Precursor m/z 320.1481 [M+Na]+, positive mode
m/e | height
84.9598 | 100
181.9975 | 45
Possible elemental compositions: C16H19N5O (-0.3 ppm), C12H24FNO6 (+0.4 ppm), C8H23N7O3S (+1.9 ppm); 10 CHNOPSFCl formulas within 5 ppm
Neutral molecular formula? C16H19N5O
MS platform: Orbitrap ID-X
CE: 45% (normalized)
